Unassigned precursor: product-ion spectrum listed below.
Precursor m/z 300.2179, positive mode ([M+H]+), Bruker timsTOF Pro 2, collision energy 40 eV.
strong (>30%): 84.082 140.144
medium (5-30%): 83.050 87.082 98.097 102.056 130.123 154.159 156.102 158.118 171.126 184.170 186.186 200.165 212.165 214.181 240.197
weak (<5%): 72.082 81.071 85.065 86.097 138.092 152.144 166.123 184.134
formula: C16H29NO4
smiles: CCCCC(C(=O)OC)N1CC(C)(C)OC2(CCOC2)C1
